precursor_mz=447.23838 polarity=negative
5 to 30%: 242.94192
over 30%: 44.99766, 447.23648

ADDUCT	[M+HCOO]-
CANDIDATE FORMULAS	C11H35N10O2PS (-0.3 ppm), C18H27FN10 (-0.6 ppm), C24H34O5 (-1.1 ppm); 28 CHNOPSFCl formulas within 5 ppm
FORMULA	C24H34O5
SMILES	C(O)C12CCC(O)CC1CCC1C2CCC2(C)C(c3ccc(=O)oc3)CCC12O
NAME	19-Hydroxybufalin
MAIN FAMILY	Bufonidae
INSTRUMENT	Orbitrap ID-X
COLLISION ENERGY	15% (normalized)
